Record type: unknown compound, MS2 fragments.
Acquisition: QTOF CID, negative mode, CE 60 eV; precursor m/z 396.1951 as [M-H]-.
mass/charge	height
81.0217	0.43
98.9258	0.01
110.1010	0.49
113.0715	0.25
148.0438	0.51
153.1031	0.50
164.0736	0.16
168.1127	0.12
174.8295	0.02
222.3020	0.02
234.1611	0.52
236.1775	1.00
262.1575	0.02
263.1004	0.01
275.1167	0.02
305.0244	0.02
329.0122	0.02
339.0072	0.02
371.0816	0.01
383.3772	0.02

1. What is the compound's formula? C19H31N3O4S
2. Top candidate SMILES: O=C(C1CCCN1C(=O)C1CCCC1)N1CC(S(=O)(=O)NC2CCCC2)C1
